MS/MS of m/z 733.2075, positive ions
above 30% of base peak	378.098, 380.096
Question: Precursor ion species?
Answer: [2M+Na]+
Question: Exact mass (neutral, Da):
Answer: 355.1088
Question: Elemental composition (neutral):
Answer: C19H18ClN3O2
Question: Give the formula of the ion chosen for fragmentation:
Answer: C38H36Cl2N6NaO4+
Question: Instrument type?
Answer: Bruker timsTOF Pro 2
Question: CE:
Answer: 20 eV
Question: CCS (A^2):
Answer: 248.3
